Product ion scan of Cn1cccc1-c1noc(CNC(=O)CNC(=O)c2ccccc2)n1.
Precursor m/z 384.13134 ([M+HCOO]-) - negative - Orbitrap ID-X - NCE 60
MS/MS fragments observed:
High at m/z 41.99796 [CNO-],71.02437,160.03940.
Mid at m/z 98.01145,99.01927,111.01922,116.04982,177.06587.
